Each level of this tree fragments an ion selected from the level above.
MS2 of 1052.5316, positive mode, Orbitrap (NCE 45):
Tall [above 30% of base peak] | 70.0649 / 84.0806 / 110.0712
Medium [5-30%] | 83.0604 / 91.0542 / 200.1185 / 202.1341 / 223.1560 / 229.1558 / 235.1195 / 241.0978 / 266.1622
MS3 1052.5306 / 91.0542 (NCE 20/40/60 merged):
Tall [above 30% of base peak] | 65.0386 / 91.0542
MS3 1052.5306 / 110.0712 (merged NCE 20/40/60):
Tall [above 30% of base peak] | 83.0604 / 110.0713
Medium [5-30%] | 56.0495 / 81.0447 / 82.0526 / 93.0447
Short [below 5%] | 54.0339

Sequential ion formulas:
C52H70N13O11+, minus C45H63N13O11 gives C7H7+
adduct	[M+H]+
formula	C52H69N13O11
smiles	CCC(C)C(NC(=O)C1CCCN1C(=O)C(Cc1cnc[nH]1)NC(=O)C(CCCCNC(=O)C(CCCN=C(N)N)NC(=O)OCc1ccccc1)NC(=O)C(Cc1ccc(O)cc1)NC(=O)c1cccnc1)C(=O)O
